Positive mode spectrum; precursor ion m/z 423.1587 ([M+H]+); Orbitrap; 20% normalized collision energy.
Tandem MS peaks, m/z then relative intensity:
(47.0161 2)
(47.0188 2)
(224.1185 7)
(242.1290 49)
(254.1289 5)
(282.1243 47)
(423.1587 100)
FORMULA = C23H23ClN4O2
GROUPS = amide, benzene ring, pyrimidine, aryl chloride
SMILES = c1(C)cc(OCC(=O)Nc2ccc(C)cc2Cl)nc(N2CCc3ccccc3C2)n1
